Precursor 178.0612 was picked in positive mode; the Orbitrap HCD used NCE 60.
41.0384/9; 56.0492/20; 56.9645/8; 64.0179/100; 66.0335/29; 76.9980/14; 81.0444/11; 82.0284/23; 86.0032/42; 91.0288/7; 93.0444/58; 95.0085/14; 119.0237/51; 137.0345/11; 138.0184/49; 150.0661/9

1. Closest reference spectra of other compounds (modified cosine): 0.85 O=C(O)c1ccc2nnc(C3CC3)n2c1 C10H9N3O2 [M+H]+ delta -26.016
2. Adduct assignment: [M+H]+
3. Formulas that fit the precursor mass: C8H7N3O2 (+0.5 ppm)
4. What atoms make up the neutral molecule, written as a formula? C8H7N3O2
5. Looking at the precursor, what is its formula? C8H8N3O2+
6. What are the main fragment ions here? 150.0661 C7H8N3O+
7. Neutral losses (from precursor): CO (carbon monoxide) to 150.0661
8. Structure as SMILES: Cc1nnc2ccc(C(=O)O)cn12
9. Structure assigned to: 3-methyl-[1,2,4]triazolo[4,3-a]pyridine-6-carboxylic acid
